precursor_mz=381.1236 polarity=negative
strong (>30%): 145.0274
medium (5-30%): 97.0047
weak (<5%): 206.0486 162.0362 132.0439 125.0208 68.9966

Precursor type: [M-H]-
Which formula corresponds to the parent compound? C19H18F4N2O2
Structure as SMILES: CCN(CC(=O)NCc1ccc(F)cc1)C(=O)c1ccccc1C(F)(F)F
Instrument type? Bruker timsTOF Pro 2
CE: 60 eV
CCS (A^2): 184.1
